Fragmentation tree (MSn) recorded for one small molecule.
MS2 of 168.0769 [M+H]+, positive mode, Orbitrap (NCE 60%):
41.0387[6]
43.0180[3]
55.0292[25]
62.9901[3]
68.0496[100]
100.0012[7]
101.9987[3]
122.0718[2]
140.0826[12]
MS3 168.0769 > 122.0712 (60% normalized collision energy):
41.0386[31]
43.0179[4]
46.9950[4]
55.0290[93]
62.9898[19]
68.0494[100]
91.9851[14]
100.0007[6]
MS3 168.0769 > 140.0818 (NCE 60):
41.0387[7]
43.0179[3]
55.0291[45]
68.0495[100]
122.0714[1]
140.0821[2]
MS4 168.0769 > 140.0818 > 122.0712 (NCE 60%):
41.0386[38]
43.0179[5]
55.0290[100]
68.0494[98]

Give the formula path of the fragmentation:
C7H10N3O2+ -(CH2O2)-> C6H8N3+
C7H10N3O2+ -(CO)-> C6H10N3O+ -(H2O)-> C6H8N3+
Proposed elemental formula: C7H9N3O2. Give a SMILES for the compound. c1(CC(=O)O)nc(C2CC2)n[nH]1.
